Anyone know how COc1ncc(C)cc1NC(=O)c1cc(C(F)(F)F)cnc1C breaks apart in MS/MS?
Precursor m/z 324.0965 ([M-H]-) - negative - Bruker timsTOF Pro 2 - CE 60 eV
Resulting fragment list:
Mz 73.008 Int 16 "C6H-"
Mz 90.034 Int 65 "C6H4N-"
Mz 93.015 Int 22
Mz 100.018 Int 16 "C7H2N-"
Mz 100.022 Int 13
Mz 113.020 Int 36
Mz 120.025 Int 18 "C7H3FN-"
Mz 135.054 Int 4 "C7H7N2O-"
Mz 140.031 Int 49 "C7H4F2N-"
Mz 149.035 Int 35
Mz 160.038 Int 100
Mz 179.024 Int 4
Mz 185.033 Int 8
Mz 227.047 Int 5
Mz 245.053 Int 7
Mz 252.060 Int 4
